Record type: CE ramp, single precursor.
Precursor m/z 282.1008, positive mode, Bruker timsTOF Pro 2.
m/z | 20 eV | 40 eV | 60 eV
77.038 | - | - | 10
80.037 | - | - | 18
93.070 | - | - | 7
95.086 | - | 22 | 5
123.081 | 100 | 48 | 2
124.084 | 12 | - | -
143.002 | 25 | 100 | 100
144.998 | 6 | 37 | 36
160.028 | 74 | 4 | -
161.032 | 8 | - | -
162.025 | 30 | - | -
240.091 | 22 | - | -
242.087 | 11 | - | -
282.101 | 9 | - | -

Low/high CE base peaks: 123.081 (C8H11O+) / 143.002 (C5H4ClN2O+).
1. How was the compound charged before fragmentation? [M+H-H2O]+
2. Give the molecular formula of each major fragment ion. 240.091 C11H15ClN3O+, 160.028 C5H7ClN3O+, 143.002 C5H4ClN2O+, 123.081 C8H11O+, 95.086 C7H11+, 80.037 C4H4N2+, 77.038 C6H5+
3. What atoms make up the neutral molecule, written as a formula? C13H18ClN3O3
4. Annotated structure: Cn1cc(Cl)c(C(=O)NC2(CC(=O)O)CCCCC2)n1
